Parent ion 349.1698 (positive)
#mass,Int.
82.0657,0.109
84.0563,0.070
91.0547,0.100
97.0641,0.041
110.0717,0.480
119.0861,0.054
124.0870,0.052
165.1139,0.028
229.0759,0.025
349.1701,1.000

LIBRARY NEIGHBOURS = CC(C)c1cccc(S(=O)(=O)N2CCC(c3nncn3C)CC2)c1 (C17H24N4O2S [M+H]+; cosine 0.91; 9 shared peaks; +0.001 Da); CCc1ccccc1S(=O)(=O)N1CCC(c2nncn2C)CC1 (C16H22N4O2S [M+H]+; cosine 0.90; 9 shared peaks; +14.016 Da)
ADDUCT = [M+H]+
FORMULA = C17H24N4O2S
SMILES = CCCc1ccc(S(=O)(=O)N2CCC(c3nncn3C)CC2)cc1
INSTRUMENT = Bruker timsTOF Pro 2
COLLISION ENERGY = 20/40/60 eV combined
CCS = 186.2
